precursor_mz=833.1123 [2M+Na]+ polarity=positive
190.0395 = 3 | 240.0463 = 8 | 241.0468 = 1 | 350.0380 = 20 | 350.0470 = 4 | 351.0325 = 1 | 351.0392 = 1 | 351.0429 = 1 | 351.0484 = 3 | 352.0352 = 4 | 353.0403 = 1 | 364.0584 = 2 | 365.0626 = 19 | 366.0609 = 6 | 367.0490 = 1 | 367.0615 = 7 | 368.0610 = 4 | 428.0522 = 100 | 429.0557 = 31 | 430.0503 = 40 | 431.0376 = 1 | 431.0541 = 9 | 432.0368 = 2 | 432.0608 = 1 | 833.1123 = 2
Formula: C20H20ClNO2S2
Fragments: 190.0395 C9H10ClNNa+
Smiles: CCN(Cc1cccc(Cl)c1)C(=O)c1sc2ccccc2c1CS(C)=O
Instrument: Bruker timsTOF Pro 2
Collision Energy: 20/40/60 eV combined
Ccs: 275.8
